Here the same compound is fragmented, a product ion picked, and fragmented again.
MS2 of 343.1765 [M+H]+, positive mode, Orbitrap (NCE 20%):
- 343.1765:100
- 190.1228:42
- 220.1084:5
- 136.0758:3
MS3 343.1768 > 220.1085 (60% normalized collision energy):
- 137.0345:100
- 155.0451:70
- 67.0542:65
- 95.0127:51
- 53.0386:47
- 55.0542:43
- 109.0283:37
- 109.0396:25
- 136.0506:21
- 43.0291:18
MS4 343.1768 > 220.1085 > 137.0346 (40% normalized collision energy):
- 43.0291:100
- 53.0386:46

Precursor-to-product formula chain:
C18H23N4O3+ -(C7H9NO)-> C11H14N3O2+ -(C5H9N)-> C6H5N2O2+
State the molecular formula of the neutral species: C18H22N4O3. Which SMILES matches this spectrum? N(C(=O)c1ccc(=O)n(C)n1)C1CCN(c2ccccc2OC)CC1.
